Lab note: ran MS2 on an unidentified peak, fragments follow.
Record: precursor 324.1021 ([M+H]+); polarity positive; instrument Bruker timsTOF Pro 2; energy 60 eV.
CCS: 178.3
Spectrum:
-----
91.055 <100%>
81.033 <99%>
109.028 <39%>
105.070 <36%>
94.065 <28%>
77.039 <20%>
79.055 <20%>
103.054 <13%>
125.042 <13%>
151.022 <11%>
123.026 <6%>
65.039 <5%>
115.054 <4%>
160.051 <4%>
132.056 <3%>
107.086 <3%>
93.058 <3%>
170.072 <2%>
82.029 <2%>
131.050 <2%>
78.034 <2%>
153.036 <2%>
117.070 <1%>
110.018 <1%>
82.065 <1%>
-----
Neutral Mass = 323.0940
Precursor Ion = C14H18N3O4S+
Diagnostic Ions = 77.039 = phenyl
Formula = C14H17N3O4S
Smiles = CCOC(=O)c1cc(NS(=O)(=O)c2cc(C)ccc2C)[nH]n1
Name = ethyl 5-(2,5-dimethylbenzenesulfonamido)-1H-pyrazole-3-carboxylate
